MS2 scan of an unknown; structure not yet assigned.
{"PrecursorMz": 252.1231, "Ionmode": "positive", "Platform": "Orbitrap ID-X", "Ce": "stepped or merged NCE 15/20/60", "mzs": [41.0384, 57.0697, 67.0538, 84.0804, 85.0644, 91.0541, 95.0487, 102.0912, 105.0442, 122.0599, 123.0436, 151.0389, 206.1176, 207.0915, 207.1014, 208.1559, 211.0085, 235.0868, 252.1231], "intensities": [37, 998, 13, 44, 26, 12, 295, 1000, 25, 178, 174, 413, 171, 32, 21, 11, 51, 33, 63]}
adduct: [M+H]+
formula: C13H17NO4
smiles: CC(C)(C)C(=O)NC(C(=O)O)c1ccc(O)cc1
